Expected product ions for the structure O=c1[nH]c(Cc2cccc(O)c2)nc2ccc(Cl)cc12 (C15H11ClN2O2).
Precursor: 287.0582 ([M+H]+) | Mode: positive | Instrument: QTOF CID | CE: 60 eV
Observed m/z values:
[77.0395, 87] C6H5+;
[79.0550, 18] C6H7+;
[90.0347, 9];
[99.0000, 12];
[100.0187, 23];
[102.0343, 10];
[107.0496, 100] C7H7O+;
[111.0002, 27];
[126.0113, 13];
[135.9955, 58];
[138.0112, 9];
[163.0065, 34] C8H4ClN2+;
[166.0061, 34];
[178.0661, 20];
[207.0685, 11]
CCS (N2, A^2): 166.2
